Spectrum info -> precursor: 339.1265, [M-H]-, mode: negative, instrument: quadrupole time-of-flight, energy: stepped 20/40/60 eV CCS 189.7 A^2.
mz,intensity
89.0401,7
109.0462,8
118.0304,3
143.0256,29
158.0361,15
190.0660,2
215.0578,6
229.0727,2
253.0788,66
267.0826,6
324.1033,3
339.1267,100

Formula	C18H17FN4O2
Fragments	158.0361 C8H4N3O-; 143.0256 C8H3N2O-; 109.0462 C7H6F-
Smiles	Cc1ccc(C(=O)Nc2ccc(-c3nnc(N(C)C)o3)cc2)cc1F
